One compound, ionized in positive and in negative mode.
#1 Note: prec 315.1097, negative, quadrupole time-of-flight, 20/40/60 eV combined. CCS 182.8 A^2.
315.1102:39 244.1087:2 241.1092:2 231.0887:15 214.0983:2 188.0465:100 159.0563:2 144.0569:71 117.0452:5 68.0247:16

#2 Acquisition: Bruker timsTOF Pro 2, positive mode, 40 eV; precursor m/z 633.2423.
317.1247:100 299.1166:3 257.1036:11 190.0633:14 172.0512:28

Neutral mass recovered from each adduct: 316.1170 from 315.1097 as [M-H]-; 316.1175 from 633.2423 as [2M+H]+.
Determine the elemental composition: C15H16N4O4. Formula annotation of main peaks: from the [M-H]- precursor, 231.0887 C11H11N4O2-, 144.0569 C8H6N3-, 68.0247 C2H2N3-. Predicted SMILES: n1cncn1-c1cccc(C(=O)N2CCOC(CC(=O)O)C2)c1.
